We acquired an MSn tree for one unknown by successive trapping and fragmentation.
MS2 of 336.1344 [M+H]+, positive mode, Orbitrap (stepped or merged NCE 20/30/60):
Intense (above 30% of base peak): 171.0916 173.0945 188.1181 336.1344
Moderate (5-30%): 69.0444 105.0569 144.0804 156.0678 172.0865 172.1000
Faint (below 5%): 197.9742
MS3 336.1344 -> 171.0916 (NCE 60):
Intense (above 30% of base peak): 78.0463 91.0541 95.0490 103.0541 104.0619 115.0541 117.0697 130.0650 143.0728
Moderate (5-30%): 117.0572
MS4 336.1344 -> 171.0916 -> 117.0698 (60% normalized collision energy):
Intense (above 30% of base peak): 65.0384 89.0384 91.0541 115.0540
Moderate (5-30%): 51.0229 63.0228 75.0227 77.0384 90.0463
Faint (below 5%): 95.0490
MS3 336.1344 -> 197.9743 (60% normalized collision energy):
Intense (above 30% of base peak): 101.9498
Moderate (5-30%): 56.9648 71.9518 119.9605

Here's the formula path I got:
C19H18N3O3+ -(C8H7NO3)-> C11H11N2+ -(C2H2N2)-> C9H9+
{"formula": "C19H17N3O3", "name": "N-[1-(4-Imidazol-1-yl-phenyl)-ethyl]-phthalamic acid", "smiles": "CC(NC(=O)c1ccccc1C(=O)O)c1ccc(-n2ccnc2)cc1"}
